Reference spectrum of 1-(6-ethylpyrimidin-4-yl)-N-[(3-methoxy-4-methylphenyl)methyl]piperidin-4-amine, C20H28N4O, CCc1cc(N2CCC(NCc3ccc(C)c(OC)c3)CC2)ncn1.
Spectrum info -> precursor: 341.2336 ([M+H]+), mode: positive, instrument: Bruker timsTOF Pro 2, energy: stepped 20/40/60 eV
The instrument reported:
{"productMz": [341.2339,205.1452,190.1332,178.1309,177.1143,150.1031,136.0872,135.0813,124.0875,121.0649,109.0758,108.0681],
 "rel": [1.00,0.10,0.04,0.05,0.05,0.11,0.44,0.21,0.04,0.05,0.16,0.04]}
